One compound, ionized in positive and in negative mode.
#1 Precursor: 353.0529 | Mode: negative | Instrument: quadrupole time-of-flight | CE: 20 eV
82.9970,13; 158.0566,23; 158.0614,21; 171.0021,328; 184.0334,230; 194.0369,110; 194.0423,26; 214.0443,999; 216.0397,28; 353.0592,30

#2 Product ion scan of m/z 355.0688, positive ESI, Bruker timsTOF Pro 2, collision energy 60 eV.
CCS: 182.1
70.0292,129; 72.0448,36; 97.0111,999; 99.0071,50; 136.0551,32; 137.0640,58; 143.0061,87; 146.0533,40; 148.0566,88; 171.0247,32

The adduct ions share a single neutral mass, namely 354.0602 from 353.0529 as [M-H]-, 354.0615 from 355.0688 as [M+H]+.
FORMULA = C16H16ClFN2O2S
FRAGMENTS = from the [M-H]- precursor, 214.0443 C10H10ClFNO-, 194.0369 C10H9ClNO-, 184.0334 C9H8ClFN-
SMILES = O=C(NCc1cccs1)N1CCOC(c2ccc(F)c(Cl)c2)C1
